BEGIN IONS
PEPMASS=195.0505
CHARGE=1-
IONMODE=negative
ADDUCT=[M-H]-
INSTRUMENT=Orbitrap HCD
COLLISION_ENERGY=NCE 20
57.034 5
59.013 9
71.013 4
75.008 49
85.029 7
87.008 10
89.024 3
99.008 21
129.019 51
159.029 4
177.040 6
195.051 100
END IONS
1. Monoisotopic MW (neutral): 196.0583
2. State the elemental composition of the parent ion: C6H11O7-
3. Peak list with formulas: 129.019 C5H5O4-, 99.008 C4H3O3-, 87.008 C3H3O3-, 75.008 C2H3O3-, 59.013 C2H3O2-
4. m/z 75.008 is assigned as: C2H3O3-
5. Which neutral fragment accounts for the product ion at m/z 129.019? CH6O3
6. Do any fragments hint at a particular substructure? 59.013 = acetate or sugar cross-ring ion
7. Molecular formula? C6H12O7
8. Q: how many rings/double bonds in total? 1
9. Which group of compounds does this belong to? Organic oxygen compounds > Organooxygen compounds > Carbohydrates and carbohydrate conjugates
10. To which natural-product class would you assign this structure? Carbohydrates; Saccharides
11. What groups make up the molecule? carboxylic acid, alcohol
12. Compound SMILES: O=C(O)C(O)C(O)C(O)C(O)CO
13. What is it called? gluconic acid
